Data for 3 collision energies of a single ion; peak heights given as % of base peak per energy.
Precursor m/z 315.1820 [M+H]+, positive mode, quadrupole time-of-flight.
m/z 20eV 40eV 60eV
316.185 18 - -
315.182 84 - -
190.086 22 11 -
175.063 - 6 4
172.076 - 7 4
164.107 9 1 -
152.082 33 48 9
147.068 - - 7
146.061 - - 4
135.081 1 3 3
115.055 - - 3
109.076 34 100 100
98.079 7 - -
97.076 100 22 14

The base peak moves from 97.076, C5H9N2+, at the lowest energy to 109.076, C6H9N2+, at the highest.
Fragments: 190.086 C11H12NO2+, 152.082 C7H10N3O+, 109.076 C6H9N2+, 97.076 C5H9N2+
Formula: C17H22N4O2
Name: N-[(1,5-dimethyl-1H-pyrazol-4-yl)methyl]-7-methoxy-1,2,3,4-tetrahydroisoquinoline-2-carboxamide
Smiles: COc1ccc2c(c1)CN(C(=O)NCc1cnn(C)c1C)CC2
